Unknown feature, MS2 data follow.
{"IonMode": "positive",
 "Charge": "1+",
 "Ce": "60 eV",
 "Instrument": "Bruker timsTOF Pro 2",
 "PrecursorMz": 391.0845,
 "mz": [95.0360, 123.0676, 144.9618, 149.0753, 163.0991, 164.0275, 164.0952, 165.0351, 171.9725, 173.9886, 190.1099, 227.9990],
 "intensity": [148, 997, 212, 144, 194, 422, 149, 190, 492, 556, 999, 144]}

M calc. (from [M+H]+): 391.0845 - 1.0073 = 390.0772 Da
A 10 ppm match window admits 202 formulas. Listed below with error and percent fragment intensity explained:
C14H17Cl2FN6O2 -0.5 ppm, 100%
C14H15N8O2PS -1.0 ppm, 100%
C12H13ClF2N8O3 +1.3 ppm, 100%
C15H15ClN8OS -1.5 ppm, 100%
C17H16Cl2N6O +2.5 ppm, 100%
Tie-break: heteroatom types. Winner C17H16Cl2N6O (+2.5 ppm, RDBE 12); runner-up C14H17Cl2FN6O2 needs more element kinds.
Candidate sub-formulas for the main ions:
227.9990 C10H8Cl2NO+, loss of C7H9N5
173.9886 C7H6Cl2N+, loss of C10H11N5O
171.9725 C7H4Cl2N+, loss of C10H13N5O
164.0275 C9H7ClN+, loss of C8H10ClN5O
144.9618 C6H3Cl2+, loss of C11H14N6O
Substructures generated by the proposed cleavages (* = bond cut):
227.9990 *C1CCN(c2ccc(Cl)c(Cl)c2)C1=O
173.9886 *CN(*)c1ccc(Cl)c(Cl)c1
171.9725 *CN(*)c1ccc(Cl)c(Cl)c1
144.9618 *c1ccc(Cl)c(Cl)c1
What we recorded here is 1-(3,4-dichlorophenyl)-3-({5-ethyl-[1,2,4]triazolo[1,5-a]pyrimidin-7-yl}amino)pyrrolidin-2-one, with formula C17H16Cl2N6O and SMILES CCc1cc(NC2CCN(c3ccc(Cl)c(Cl)c3)C2=O)n2ncnc2n1.
